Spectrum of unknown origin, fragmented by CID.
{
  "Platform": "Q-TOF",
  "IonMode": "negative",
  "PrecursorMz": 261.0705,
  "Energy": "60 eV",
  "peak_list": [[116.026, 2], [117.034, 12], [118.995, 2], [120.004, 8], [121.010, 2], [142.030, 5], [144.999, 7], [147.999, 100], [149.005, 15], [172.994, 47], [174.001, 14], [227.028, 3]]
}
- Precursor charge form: [M-H]-
- Identify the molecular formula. C13H14N2O2S
- What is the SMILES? CC(C)c1nc(-c2ccc(O)c(C(N)=O)c2)cs1
